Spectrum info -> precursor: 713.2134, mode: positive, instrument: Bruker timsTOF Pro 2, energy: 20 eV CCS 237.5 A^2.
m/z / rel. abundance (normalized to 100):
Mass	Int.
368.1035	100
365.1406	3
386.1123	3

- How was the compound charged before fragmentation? [2M+Na]+
- Deduce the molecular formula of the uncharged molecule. C15H18F3N3OS
